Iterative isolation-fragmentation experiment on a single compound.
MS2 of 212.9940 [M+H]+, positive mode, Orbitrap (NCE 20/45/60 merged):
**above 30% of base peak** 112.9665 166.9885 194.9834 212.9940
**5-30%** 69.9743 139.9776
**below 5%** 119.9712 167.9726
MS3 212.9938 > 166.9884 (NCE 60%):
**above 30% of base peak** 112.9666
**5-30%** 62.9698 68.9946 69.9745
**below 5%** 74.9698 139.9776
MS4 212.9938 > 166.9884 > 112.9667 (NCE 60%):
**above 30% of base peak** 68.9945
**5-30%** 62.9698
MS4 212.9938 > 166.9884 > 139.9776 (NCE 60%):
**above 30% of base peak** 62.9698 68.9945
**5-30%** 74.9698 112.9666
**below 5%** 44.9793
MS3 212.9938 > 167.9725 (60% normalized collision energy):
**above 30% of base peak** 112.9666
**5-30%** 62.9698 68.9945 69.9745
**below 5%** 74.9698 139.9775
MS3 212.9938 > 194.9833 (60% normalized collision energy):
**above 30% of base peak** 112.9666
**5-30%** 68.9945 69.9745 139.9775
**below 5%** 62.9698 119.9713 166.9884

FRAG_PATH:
C5H4F3N2O2S+ -(CH2O2)-> C4H2F3N2S+ -(C2H2N2)-> C2F3S+
C5H4F3N2O2S+ -(CH2O2)-> C4H2F3N2S+ -(CHN)-> C3HF3NS+
C5H4F3N2O2S+ -(CH3NO)-> C4HF3NOS+
C5H4F3N2O2S+ -(H2O)-> C5H2F3N2OS+
Formula	C5H3F3N2O2S
Smiles	Nc1nc(C(=O)O)c(C(F)(F)F)s1
